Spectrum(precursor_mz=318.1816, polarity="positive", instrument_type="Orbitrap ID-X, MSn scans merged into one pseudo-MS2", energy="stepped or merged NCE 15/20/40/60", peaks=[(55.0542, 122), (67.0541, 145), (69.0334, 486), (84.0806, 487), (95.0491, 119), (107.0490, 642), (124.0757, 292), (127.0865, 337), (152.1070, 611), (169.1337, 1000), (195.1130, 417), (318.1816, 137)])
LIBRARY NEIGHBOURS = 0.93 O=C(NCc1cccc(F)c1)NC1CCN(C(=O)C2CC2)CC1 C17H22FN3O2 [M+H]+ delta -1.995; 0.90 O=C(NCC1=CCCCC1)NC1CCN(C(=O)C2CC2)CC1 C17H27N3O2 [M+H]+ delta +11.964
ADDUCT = [M+H]+
NEUTRAL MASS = 317.1739
CANDIDATE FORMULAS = C10H23N9OS (-1.0 ppm), C17H23N3O3 (+1.2 ppm), C14H27ClF3NO (+3.1 ppm), C13H27F3NO2P (+3.7 ppm); 13 CHNOPSFCl formulas within 5 ppm
FORMULA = C17H23N3O3
SMILES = O=C(NCc1cccc(O)c1)NC1CCN(C(=O)C2CC2)CC1
